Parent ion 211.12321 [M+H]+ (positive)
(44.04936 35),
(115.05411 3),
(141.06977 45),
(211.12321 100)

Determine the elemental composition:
C14H14N2
Main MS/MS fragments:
141.06977 C11H9+, 44.04936 C2H6N+
Which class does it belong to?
Benzenoids / Naphthalenes
Which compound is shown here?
naphazoline
Best-matching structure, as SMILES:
c1ccc2c(CC3=NCCN3)cccc2c1
MS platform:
Orbitrap ID-X
CE:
NCE 20/45/60 merged
